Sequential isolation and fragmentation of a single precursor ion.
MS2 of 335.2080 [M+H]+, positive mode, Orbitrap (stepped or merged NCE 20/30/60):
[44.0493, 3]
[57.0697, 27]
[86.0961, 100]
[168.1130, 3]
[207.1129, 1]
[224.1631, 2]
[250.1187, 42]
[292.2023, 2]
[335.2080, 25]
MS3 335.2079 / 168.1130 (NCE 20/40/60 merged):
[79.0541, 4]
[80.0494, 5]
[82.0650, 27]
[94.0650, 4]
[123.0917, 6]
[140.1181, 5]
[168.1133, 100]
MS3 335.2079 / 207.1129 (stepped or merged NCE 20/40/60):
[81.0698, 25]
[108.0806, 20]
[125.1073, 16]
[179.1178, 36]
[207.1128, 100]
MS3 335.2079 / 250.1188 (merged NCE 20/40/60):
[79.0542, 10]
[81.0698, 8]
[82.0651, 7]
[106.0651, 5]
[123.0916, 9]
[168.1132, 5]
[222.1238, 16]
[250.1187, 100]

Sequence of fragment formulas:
C17H27N4O3+, minus C9H13NO2 gives C8H14N3O+
C17H27N4O3+, minus C6H12N2O gives C11H15N2O2+
C17H27N4O3+, minus C5H11N gives C12H16N3O3+
- Formula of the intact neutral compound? C17H26N4O3
- Predicted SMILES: CC(C)CN1CC(C(=O)N2CCC(Cc3ncon3)CC2)CC1=O
